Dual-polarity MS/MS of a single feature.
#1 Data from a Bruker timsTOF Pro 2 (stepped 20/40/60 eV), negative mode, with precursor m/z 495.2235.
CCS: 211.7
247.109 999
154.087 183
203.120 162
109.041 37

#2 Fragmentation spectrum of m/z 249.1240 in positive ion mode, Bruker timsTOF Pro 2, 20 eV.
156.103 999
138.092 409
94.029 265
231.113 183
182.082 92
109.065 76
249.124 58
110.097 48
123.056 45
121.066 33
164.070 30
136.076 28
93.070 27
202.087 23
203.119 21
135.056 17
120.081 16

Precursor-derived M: 248.1154 from 495.2235 as [2M-H]-; 248.1167 from 249.1240 as [M+H]+.
Neutral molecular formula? C13H16N2O3
What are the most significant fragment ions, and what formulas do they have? from the [2M-H]- precursor, 247.109 C13H15N2O3-; 203.120 C12H15N2O-; 154.087 C8H12NO2-; 109.041 C5H5N2O-
In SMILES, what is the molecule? N1(C(=O)c2ccc[nH]2)CCC2(CC1)CC2C(=O)O
